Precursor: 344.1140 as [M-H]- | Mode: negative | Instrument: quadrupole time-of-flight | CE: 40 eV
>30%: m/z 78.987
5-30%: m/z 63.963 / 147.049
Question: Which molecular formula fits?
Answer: C16H21F2NO3S
Question: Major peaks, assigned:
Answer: 147.049 C6H11O2S-; 78.987 CH3O2S-; 63.963 O2S-
Question: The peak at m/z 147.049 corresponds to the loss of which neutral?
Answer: C10H9F2NO
Question: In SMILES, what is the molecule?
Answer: CCC(NC(=O)CS(=O)(=O)C1CCCC1)c1cc(F)ccc1F
Question: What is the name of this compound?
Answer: 2-(cyclopentanesulfonyl)-N-[1-(2,5-difluorophenyl)propyl]acetamide
